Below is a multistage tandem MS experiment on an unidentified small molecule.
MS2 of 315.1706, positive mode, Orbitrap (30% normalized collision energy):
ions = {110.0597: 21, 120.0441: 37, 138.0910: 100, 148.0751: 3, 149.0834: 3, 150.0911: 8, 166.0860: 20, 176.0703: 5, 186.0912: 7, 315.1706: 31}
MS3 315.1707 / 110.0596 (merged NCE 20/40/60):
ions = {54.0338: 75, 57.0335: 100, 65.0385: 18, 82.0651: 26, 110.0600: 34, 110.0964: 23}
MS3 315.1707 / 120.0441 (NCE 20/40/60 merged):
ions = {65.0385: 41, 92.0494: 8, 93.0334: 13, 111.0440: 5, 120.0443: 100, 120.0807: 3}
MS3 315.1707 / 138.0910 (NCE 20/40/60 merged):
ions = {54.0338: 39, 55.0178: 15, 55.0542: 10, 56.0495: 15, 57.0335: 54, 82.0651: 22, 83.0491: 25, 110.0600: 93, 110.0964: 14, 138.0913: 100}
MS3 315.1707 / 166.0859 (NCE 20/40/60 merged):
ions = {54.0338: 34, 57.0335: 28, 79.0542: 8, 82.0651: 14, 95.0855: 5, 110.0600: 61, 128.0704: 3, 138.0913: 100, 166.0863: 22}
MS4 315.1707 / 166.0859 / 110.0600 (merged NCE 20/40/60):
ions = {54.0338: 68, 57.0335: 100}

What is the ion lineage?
C18H23N2O3+, minus C12H15NO2 gives C6H8NO+
C18H23N2O3+, minus C11H17NO2 gives C7H6NO+
C18H23N2O3+, minus C10H11NO2 gives C8H12NO+
C18H23N2O3+, minus C9H11NO gives C9H12NO2+, minus C3H4O gives C6H8NO+
Ion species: [M+H]+. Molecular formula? C18H22N2O3. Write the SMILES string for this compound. CCc1noc(CC)c1CC(=O)N1c2ccccc2OCC1C.
